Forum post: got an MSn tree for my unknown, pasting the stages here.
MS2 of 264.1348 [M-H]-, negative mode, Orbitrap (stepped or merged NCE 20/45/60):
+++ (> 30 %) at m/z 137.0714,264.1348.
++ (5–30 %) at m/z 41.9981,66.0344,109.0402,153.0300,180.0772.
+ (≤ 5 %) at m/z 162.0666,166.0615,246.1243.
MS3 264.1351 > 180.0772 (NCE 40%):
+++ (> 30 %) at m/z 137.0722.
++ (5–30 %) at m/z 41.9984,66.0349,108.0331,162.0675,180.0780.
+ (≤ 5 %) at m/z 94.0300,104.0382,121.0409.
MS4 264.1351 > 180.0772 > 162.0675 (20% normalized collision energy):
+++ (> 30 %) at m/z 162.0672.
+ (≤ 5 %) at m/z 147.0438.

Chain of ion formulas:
C13H18N3O3- -(C5H8O)-> C8H10N3O2- -(H2O)-> C8H8N3O-
- Write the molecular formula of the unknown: C13H19N3O3
- What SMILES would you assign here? CN(CC1(O)CCCC1)C(=O)c1cc(C(N)=O)c[nH]1
